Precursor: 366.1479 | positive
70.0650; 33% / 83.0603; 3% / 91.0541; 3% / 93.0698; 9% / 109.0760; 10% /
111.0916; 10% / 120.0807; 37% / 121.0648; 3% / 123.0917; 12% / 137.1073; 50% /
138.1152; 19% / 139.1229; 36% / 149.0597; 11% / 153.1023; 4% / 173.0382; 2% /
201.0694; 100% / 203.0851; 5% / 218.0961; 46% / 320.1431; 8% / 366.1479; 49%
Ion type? [M+H]+
Candidate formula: C17H23N3O4S
Write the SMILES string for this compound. CCc1nn(C)c(CC)c1S(=O)(=O)NC(C(=O)O)c1cccc(C)c1
Which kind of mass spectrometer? Orbitrap ID-X
CE: NCE 20/30/60 merged
